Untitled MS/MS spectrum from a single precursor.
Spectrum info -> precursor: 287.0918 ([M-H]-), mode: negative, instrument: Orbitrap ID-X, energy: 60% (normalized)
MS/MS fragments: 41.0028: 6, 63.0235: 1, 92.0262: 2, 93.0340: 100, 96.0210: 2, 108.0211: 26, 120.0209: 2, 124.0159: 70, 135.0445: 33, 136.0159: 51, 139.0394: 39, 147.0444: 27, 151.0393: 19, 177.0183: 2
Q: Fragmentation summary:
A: 139.0394 C7H7O3-, 136.0159 C7H4O3-, 135.0445 C8H7O2-, 124.0159 C6H4O3-, 93.0340 C6H5O-
Q: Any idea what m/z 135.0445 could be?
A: C8H7O2-
Q: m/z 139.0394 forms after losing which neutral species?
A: C9H8O2
Q: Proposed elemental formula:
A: C16H16O5
Q: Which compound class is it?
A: Phenylpropanoids and polyketides > Linear 1,3-diarylpropanoids
Q: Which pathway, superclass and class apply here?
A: Shikimates and Phenylpropanoids / Flavonoids
Q: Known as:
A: Loureirin D
Q: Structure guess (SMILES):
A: COc1cc(O)cc(O)c1CCC(=O)c1ccc(O)cc1
Q: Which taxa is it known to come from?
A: Dracaena cochinchinensis
